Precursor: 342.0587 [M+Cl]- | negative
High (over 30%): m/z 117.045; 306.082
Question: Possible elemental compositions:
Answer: C16H13N5S (+0.4 ppm), C11H16F2N3O3P (-1.4 ppm), C10H20F3NO2S2 (+1.8 ppm), C8H17N7O2S2 (+2.6 ppm), C13H14FN5OS (-3.3 ppm); 22 CHNOPSFCl formulas within 5 ppm
Question: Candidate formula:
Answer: C16H13N5S
Question: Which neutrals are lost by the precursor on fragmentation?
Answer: ClH (hydrogen chloride) to 306.082
Question: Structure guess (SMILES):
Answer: c1ccc(Nc2nnc(Cn3cnc4ccccc43)s2)cc1
Question: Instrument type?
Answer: Orbitrap ID-X
Question: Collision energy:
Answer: stepped or merged NCE 15/20/60
